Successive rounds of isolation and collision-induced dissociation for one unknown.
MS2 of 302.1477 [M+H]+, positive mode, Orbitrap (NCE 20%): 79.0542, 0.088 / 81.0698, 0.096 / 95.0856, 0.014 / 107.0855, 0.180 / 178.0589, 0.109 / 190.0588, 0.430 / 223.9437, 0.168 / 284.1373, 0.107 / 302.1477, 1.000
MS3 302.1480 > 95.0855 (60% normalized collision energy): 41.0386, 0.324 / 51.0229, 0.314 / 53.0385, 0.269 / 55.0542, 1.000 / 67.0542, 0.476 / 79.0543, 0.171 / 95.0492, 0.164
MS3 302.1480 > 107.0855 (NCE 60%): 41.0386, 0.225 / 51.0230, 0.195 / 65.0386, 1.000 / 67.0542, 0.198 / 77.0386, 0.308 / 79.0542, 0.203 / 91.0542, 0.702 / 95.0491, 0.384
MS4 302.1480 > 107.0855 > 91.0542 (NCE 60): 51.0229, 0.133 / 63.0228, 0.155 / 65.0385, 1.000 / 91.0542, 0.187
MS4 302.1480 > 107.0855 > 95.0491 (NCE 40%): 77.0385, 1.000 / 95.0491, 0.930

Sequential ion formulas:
C14H19F3N3O+ -(C7H8F3N3O)-> C7H11+
C14H19F3N3O+ -(C6H8F3N3O)-> C8H11+ -(CH4)-> C7H7+
{"formula": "C14H18F3N3O", "smiles": "Cc1cc(C(F)(F)F)nc(N2CCCC23CCOCC3)n1"}
